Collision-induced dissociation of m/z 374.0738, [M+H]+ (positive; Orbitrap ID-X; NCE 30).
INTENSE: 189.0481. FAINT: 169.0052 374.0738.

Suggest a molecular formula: C18H16ClN3O2S. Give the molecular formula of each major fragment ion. 189.0481 C10H9N2S+. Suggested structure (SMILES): COc1cc(Cl)cc(C(=O)NCCc2nc(-c3ccccn3)cs2)c1.
